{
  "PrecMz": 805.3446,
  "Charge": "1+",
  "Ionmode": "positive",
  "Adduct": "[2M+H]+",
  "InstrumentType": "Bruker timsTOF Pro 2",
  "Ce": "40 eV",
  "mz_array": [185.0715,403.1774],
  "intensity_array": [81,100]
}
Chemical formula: C23H22N4O3. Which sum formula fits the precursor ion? C46H45N8O6+. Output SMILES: Cc1nc2ccc(C(=O)N(C)C3CC(=O)N(Cc4ccccc4)C3=O)cc2nc1C.
